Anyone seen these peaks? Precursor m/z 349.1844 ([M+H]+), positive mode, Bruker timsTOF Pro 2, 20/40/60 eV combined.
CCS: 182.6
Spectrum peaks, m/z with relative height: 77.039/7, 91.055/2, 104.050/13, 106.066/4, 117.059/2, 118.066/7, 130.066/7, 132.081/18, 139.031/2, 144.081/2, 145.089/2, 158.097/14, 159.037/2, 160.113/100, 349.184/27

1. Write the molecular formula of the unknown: C18H22F2N4O
2. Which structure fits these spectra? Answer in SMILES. CN(C(=O)c1ccnn1CC(F)F)C1CCCN(c2ccccc2)C1
